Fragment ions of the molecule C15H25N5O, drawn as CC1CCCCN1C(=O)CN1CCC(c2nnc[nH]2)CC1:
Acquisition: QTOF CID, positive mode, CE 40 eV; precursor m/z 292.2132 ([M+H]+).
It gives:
strong (>30%): 122.0718 165.1142
medium (5-30%): 96.0814
weak (<5%): 70.0653
Collision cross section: 174.9
